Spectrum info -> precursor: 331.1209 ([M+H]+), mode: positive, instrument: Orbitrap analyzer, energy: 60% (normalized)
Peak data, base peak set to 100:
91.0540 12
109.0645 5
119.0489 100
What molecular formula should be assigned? C18H19ClN2O2
Structure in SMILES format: Cc1ccccc1C(=O)N1CCCC(Oc2ccncc2Cl)C1
